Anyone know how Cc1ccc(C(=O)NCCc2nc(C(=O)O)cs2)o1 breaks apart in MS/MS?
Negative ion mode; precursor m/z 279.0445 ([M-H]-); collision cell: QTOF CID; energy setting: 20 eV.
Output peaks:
ProductMz:
124.0400 148.0406 194.0280 235.0542
height:
0.06 1.00 0.06 0.62
CCS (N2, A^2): 186.6
